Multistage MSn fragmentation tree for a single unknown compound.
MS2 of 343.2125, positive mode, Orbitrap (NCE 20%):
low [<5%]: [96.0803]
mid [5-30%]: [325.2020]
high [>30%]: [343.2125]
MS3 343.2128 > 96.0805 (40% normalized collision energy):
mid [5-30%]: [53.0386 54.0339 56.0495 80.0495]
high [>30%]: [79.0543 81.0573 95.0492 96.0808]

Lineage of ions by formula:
C19H27N4O2+ -(C13H17N3O2)-> C6H10N+
Question: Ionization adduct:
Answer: [M+H]+
Question: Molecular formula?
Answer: C19H26N4O2
Question: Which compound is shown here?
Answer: rac-3-(2,6-dimethylpyridin-4-yl)-N-[(1R,2R)-2-hydroxy-4-[(1H-pyrazol-1-yl)methyl]cyclopentyl]propanamide
Question: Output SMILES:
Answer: C1(Cn2cccn2)CC(O)C(NC(=O)CCc2cc(C)nc(C)c2)C1
